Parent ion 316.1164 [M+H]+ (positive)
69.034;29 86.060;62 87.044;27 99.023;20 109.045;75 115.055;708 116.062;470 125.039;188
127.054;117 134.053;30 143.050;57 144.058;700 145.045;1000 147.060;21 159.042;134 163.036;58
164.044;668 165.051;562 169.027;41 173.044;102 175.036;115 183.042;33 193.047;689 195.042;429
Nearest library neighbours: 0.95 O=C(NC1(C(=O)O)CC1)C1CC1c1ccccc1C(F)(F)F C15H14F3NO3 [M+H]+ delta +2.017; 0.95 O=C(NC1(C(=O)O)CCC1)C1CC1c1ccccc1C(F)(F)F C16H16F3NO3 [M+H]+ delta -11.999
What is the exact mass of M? 315.1082
Possible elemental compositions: C15H16F3NO3 (+2.8 ppm), C9H17F3N5O2P (+6.1 ppm), C8H19F2N7S2 (-6.4 ppm); 47 CHNOPSFCl formulas within 10 ppm
What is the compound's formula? C15H16F3NO3
Any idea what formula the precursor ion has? C15H17F3NO3+
Determine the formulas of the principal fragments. 165.051 C10H7F2+; 116.062 C9H8+; 115.055 C9H7+
Predicted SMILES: O=C(O)CCCNC(=O)C1CC1c1ccccc1C(F)(F)F
Instrument: Bruker timsTOF Pro 2
Collision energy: 60 eV
CCS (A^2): 164.1
